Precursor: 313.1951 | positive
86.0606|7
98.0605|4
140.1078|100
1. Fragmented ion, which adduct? [M+H]+
2. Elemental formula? C16H28N2O2S
3. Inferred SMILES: CSC1CCCC(NC(=O)C(C(C)C)N2CCCC2=O)C1
4. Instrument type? Bruker timsTOF Pro 2
5. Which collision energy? 40 eV
6. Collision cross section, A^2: 173.1
